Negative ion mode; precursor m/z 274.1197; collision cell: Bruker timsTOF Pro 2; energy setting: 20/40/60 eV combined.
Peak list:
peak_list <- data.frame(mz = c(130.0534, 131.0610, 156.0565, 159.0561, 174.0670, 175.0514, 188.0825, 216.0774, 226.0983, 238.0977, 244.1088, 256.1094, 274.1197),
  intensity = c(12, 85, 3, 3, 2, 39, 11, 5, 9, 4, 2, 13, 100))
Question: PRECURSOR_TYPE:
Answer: [M-H]-
Question: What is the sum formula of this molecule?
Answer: C14H17N3O3
Question: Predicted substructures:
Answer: amide; alcohol; benzene ring; pyrrolidine; pyrazole
Question: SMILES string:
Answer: Cc1cc(C(=O)N2CC(O)CC2CO)c2n[nH]cc2c1
Question: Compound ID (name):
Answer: (3R,5S)-5-(hydroxymethyl)-1-(5-methyl-2H-indazole-7-carbonyl)pyrrolidin-3-ol
